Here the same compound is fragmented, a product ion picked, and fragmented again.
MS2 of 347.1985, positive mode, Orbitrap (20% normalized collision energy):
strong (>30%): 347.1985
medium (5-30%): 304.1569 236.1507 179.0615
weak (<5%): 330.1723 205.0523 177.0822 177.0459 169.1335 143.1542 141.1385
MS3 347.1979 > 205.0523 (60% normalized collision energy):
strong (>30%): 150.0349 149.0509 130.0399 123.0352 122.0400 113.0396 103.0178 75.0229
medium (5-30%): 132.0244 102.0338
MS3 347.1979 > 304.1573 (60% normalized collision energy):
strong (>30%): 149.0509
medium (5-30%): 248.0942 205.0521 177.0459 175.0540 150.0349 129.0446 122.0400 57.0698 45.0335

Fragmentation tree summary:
C17H24FN6O+ -(C8H18N2)-> C9H6FN4O+
C17H24FN6O+ -(C2H5N)-> C15H19FN5O+
adduct	[M+H]+
formula	C17H23FN6O
smiles	CC(C)CN1CCN(C(=O)c2n[nH]nc2Nc2ccccc2F)CC1
name	{5-[(2-fluorophenyl)amino]-1H-1,2,3-triazol-4-yl}[4-(2-methylpropyl)piperazin-1-yl]methanone
